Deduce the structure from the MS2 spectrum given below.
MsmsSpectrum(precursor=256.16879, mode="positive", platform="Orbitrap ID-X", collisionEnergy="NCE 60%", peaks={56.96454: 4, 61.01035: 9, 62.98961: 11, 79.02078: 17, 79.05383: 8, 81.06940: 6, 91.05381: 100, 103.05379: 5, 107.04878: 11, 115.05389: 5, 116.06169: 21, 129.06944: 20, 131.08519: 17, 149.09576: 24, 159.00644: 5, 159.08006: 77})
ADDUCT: [M+H-H2O]+
FORMULA: C17H23NO2
GROUPS: amide, alcohol, benzene ring, piperidine
SMILES: CC1(O)CCCN(C(=O)c2ccc3c(c2)CCCC3)C1
